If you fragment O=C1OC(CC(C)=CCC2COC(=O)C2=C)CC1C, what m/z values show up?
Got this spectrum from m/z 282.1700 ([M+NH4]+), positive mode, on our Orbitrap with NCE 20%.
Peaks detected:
major, > 30 % | 265.1438
moderate, 5–30 % | 219.1386, 247.1333, 229.1229, 201.1279, 119.0857, 173.1330
minor, ≤ 5 % | 177.0915
